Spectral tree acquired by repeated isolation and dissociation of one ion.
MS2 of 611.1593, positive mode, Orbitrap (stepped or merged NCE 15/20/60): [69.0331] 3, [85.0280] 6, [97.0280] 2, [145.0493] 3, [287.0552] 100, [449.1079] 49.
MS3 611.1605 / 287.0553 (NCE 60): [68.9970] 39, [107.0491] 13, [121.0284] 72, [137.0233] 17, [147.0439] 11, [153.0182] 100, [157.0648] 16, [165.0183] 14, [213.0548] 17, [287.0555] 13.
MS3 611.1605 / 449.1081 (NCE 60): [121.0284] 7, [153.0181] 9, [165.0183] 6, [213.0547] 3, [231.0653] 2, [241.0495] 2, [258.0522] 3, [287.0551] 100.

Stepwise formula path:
C27H31O16+, minus C12H20O10 gives C15H11O6+
C27H31O16+, minus C6H10O5 gives C21H21O11+
Adduct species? [M+H]+. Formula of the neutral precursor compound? C27H30O16. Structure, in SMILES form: O=c1c(OC2OC(CO)C(O)C(O)C2O)c(-c2ccc(O)cc2)oc2cc(OC3OC(CO)C(O)C(O)C3O)cc(O)c12. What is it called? Kaempferol 3,7-diglucoside. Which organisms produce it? Vicia faba, Trigonella foenum-graecum, Wisteria floribunda, Vicia sepium and others.
